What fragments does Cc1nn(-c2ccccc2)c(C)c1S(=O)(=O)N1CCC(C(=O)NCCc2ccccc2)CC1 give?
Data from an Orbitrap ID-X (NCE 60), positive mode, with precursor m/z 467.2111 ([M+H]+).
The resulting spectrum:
- (79.0537, 34) <C6H7+>
- (82.0646, 306) <C5H8N+>
- (84.0803, 106) <C5H10N+>
- (95.0485, 59) <C6H7O+>
- (105.0694, 810) <C8H9+>
- (106.0646, 147) <C7H8N+>
- (112.0752, 40) <C6H10NO+>
- (118.0646, 999) <C8H8N+>
- (120.0800, 44) <C8H10N+>
- (171.0914, 175) <C11H11N2+>
- (173.1072, 121) <C11H13N2+>
- (235.0535, 602) <C11H11N2O2S+>
